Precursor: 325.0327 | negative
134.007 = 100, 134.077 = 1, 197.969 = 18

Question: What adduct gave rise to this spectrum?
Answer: [M-H]-
Question: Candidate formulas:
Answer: C21H10O2S (-0.5 ppm), C13H14N2O4S2 (+1.5 ppm), C10H18ClF3O2S2 (+3.4 ppm); 105 CHNOPSFCl formulas within 10 ppm
Question: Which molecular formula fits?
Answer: C13H14N2O4S2
Question: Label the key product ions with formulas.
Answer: 197.969 C7H4NO2S2-; 134.007 C7H4NS-
Question: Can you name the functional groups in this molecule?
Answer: carboxylic acid, sulfonamide, pyridine, pyrrolidine, thiophene
Question: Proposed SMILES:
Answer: CC1CCC(C(=O)O)N1S(=O)(=O)c1cnc2ccsc2c1
Question: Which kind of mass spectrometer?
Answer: Bruker timsTOF Pro 2
Question: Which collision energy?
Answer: 40 eV
Question: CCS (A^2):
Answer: 170.2
